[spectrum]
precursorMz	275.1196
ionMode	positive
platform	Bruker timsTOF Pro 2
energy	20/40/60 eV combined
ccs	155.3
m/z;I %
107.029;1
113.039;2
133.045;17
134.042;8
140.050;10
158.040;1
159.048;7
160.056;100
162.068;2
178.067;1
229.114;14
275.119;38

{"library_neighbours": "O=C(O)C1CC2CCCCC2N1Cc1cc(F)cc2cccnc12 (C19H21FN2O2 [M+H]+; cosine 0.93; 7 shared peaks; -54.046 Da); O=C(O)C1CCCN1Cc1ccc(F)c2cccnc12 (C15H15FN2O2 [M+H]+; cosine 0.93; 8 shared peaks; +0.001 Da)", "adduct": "[M+H]+", "candidate_formulas": "C7H17ClF2N6O (+1.0 ppm), C9H21Cl2FN4 (-1.5 ppm), C15H15FN2O2 (+2.1 ppm), C18H14N2O (+6.2 ppm), C8H12F2N8O (+7.7 ppm); 24 CHNOPSFCl formulas within 10 ppm", "formula": "C15H15FN2O2", "precursor_ion": "C15H16FN2O2+", "smiles": "C(=O)(O)C1CCCN1Cc1cc(F)cc2cccnc12"}
